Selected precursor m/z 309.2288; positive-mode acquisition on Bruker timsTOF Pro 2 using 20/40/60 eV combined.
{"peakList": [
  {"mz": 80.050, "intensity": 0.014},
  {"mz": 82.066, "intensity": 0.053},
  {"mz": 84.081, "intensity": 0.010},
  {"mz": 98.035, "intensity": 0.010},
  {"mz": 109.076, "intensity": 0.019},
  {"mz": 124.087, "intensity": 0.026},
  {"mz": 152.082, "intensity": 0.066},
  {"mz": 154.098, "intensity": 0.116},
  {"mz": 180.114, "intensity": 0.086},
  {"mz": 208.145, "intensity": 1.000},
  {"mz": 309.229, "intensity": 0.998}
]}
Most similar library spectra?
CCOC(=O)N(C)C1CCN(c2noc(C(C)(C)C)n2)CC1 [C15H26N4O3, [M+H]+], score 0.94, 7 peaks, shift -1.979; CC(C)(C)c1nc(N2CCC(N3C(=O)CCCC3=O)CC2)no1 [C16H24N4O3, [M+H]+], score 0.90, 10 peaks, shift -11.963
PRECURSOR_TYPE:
[M+H]+
Formula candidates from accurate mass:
C16H28N4O2 (+1.0 ppm), C14H33N2O3P (-4.4 ppm), C12H24N10 (+9.7 ppm); 12 CHNOPSFCl formulas within 10 ppm
Composition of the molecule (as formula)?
C16H28N4O2
Identify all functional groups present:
tertiary amine, piperidine, morpholine
Enter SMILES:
C(C)(C)(C)c1nc(N2CCC(N3CCOC(C)C3)CC2)no1
